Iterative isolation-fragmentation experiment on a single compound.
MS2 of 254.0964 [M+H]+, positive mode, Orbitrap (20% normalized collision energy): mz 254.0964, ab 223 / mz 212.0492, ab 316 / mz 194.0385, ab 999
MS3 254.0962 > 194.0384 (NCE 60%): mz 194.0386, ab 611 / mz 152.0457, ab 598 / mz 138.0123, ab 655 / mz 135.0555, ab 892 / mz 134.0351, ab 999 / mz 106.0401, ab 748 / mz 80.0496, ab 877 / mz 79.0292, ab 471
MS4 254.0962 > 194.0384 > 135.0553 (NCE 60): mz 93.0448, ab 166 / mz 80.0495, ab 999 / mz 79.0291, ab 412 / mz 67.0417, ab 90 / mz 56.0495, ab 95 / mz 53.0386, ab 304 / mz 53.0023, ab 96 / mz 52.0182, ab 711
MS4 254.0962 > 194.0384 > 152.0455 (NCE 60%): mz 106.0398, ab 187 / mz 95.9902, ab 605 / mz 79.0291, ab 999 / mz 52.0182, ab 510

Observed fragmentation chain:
C11H16N3O2S+ -(C3H8O)-> C8H8N3OS+ -(CHNS)-> C7H7N2O+
1. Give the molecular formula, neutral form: C11H15N3O2S
2. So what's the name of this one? Verdiperstat
3. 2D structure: CC(C)OCCn1c(=S)[nH]c(=O)c2[nH]ccc21
